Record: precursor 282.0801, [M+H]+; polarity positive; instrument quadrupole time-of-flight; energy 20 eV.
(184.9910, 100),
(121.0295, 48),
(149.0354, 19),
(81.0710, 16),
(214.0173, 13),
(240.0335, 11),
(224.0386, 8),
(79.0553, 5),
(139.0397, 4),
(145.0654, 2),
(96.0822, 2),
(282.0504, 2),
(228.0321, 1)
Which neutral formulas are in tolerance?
C10H16FNO5S (-1.8 ppm), C13H15NO4S (+2.3 ppm), C7H16N5O3PS (+6.0 ppm), C6H15F3N3O4P (-8.6 ppm); 30 CHNOPSFCl formulas within 10 ppm
Provide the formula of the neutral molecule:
C13H15NO4S
What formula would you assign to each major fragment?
240.0335 C10H10NO4S+; 224.0386 C10H10NO3S+; 214.0173 C8H8NO4S+; 184.9910 C7H5O4S+; 121.0295 C7H5O2+; 81.0710 C6H9+; 79.0553 C6H7+
Q: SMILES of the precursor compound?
C=CCN(CC=C)S(=O)(=O)c1ccc(C(=O)O)cc1
